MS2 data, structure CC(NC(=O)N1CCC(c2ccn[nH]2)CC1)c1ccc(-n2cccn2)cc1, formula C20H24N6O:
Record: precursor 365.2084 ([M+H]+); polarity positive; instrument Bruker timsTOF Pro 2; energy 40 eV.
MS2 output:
m/z	relative abundance
130.066	0.03
135.093	0.09
144.082	0.05
156.069	0.02
171.093	1.00
178.098	0.21
